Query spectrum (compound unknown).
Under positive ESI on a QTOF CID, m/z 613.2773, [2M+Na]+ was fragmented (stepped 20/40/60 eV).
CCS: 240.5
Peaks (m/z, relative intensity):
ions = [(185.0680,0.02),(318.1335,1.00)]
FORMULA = C16H17N5O
SMILES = Cc1ccc(C#N)c(NCCC(=O)NCc2ccccn2)n1
